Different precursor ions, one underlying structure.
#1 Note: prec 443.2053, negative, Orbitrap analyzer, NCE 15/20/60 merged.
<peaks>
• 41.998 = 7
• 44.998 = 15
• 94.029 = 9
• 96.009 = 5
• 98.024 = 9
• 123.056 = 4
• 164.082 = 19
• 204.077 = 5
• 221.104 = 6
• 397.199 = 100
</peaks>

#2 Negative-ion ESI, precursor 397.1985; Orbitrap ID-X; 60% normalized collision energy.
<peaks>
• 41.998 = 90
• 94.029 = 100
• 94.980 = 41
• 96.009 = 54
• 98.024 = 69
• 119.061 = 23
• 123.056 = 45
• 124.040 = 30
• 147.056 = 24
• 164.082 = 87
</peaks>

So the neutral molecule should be 398.2071 from 443.2053 as [M+HCOO]-; 398.2058 from 397.1985 as [M-H]-.
Molecular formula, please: C20H26N6O3. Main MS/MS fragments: from the [M+HCOO]- precursor, 397.199 C20H25N6O3-, 164.082 C8H10N3O-, 98.024 C4H4NO2-, 94.029 C5H4NO-, 41.998 CNO-. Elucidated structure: CN1C(=O)CC(C(=O)NCc2cccnc2N2CCOCC2)C1c1nccn1C.
